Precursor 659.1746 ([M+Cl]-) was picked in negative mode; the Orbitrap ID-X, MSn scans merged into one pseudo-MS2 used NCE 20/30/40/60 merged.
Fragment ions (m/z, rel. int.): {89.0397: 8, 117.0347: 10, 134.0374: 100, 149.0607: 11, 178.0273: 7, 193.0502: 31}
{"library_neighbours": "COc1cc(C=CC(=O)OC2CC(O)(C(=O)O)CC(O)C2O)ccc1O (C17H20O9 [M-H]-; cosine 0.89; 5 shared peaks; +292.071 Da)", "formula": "C29H36O15", "precursor_ion": "C29H36ClO15-", "fragments": "193.0502 C10H9O4-, 149.0607 C9H9O2-, 134.0374 C8H6O2-", "smiles": "COc1cc(C=CC(=O)OCc2ccc(OC3OC(CO)C(O)C(O)C3O)cc2)ccc1OC1OC(CO)C(O)C(O)C1O", "name": "Bletilloside A"}
